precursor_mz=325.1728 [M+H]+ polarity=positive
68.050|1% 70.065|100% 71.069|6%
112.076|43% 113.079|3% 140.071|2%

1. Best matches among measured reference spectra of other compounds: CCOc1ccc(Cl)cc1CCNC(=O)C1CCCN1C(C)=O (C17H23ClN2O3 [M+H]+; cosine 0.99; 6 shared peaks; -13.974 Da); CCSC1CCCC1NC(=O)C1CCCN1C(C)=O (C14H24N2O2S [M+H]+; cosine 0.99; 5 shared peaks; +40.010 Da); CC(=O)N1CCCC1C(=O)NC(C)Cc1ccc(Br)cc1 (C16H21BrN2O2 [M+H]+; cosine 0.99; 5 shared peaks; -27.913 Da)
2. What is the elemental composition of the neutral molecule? C17H22F2N2O2
3. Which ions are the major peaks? 112.076 C6H10NO+; 70.065 C4H8N+
4. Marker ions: 70.065 = pyrrolinium (proline/pyrrolidine immonium)
5. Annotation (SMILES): CC(=O)N1CCCC1C(=O)NC(C)CCc1ccc(F)c(F)c1
6. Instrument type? Bruker timsTOF Pro 2
7. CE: 40 eV
8. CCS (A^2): 168.9
